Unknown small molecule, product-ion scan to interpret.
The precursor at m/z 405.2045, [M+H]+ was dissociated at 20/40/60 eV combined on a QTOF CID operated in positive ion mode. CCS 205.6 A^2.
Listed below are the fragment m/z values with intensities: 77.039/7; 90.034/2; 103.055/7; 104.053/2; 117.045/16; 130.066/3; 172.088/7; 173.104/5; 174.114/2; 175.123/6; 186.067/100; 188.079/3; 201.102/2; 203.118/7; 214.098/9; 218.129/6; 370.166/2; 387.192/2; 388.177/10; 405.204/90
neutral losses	H3N (ammonia) to 388.177
formula	C22H24N6O2
smiles	Cc1nn(-c2ccccc2)nc1C(=O)Nc1cc(C(N)=O)ccc1N1CCCCC1
